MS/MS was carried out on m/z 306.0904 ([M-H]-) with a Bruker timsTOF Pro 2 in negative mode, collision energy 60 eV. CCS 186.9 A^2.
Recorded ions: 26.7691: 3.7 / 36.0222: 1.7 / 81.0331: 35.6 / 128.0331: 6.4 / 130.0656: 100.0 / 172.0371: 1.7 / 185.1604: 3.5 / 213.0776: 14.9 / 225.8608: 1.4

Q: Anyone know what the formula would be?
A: C16H18ClNO3
Q: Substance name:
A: rac-(1R,3S)-3-{[1-(3-chlorophenyl)cyclopropyl]carbamoyl}cyclopentane-1-carboxylic acid
Q: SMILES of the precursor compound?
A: O=C(O)C1CCC(C(=O)NC2(c3cccc(Cl)c3)CC2)C1
